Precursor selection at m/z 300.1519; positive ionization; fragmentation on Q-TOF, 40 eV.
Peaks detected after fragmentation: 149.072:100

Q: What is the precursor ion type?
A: [M+H]+
Q: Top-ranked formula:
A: C17H18FN3O
Q: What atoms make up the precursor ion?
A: C17H19FN3O+
Q: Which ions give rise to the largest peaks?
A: 149.072 C8H9N2O+
Q: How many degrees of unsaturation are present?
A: 10
Q: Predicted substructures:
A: amide, benzene ring, pyrazole, aryl fluoride
Q: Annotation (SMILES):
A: c1ccc(C2CC2NC(=O)c2cc(C3CC3)n(C)n2)cc1F
